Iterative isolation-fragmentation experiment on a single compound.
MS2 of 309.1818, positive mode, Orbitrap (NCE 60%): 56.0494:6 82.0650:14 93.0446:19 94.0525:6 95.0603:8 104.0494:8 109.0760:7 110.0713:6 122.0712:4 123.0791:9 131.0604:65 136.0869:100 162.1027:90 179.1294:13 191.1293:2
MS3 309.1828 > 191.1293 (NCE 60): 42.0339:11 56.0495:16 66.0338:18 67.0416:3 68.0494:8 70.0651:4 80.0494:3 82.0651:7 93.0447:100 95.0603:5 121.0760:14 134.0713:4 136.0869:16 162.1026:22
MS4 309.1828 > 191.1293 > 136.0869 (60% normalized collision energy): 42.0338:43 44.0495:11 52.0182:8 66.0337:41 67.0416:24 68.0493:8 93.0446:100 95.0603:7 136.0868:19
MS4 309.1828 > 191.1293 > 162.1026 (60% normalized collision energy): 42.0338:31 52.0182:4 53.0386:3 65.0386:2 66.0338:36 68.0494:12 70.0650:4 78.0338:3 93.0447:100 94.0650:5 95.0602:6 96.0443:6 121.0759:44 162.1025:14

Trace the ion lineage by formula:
C17H21N6+ -(C7H6N2)-> C10H15N4+ -(C3H5N)-> C7H10N3+
C17H21N6+ -(C7H6N2)-> C10H15N4+ -(CH3N)-> C9H12N3+
Adduct	[M+H]+
Formula	C17H20N6
Smiles	Cc1nccc(N2CCN(Cc3nc4ccccc4[nH]3)CC2)n1
